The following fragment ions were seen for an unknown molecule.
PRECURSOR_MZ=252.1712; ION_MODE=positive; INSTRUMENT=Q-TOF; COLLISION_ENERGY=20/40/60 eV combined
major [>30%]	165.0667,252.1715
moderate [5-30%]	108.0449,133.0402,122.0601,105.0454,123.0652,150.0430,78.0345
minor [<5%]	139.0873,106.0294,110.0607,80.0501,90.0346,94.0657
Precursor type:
[M+H]+
Neutral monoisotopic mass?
251.1634
Which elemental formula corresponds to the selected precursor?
C13H22N3O2+
Fragmentation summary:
165.0667 C8H9N2O2+, 133.0402 C7H5N2O+, 122.0601 C7H8NO+, 108.0449 C6H6NO+, 105.0454 C6H5N2+
Fragment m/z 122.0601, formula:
C7H8NO+
From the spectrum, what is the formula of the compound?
C13H21N3O2
Total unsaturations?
5
SMILES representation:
CCC(CC)NC(=O)NCc1ccc(OC)nc1
Molecule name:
1-[(6-methoxypyridin-3-yl)methyl]-3-(pentan-3-yl)urea
